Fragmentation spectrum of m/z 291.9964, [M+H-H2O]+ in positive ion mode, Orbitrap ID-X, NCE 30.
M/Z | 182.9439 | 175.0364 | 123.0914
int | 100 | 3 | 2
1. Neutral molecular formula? C13H12BrNO3
2. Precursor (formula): C13H11BrNO2+
3. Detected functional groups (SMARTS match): amide; alcohol; benzene ring; furan; aryl bromide
4. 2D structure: O=C(NCC(O)c1ccoc1)c1ccccc1Br
